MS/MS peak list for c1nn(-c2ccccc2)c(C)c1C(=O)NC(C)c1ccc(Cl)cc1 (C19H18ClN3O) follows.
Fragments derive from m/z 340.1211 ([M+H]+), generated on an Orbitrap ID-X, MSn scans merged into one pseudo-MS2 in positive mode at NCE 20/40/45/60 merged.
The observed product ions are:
(340.121, 100.0%) C19H19ClN3O+|(139.031, 97.3%) C8H8Cl+|(103.054, 65.7%) C8H7+|(202.097, 65.4%) C11H12N3O+|(185.071, 63.4%) C11H9N2O+|(159.092, 42.0%) C10H11N2+|(118.065, 38.2%) C8H8N+|(77.038, 35.5%) C6H5+|(95.049, 25.8%)|(51.023, 16.2%)|(104.062, 12.3%) C8H8+|(78.046, 10.4%) C6H6+|(105.045, 8.9%)|(117.057, 8.1%) C8H7N+|(91.054, 7.1%) C7H7+|(130.065, 6.9%) C9H8N+|(89.038, 4.9%) C7H5+|(116.049, 4.5%) C8H6N+|(53.039, 3.4%)|(132.081, 3.2%) C9H10N+.
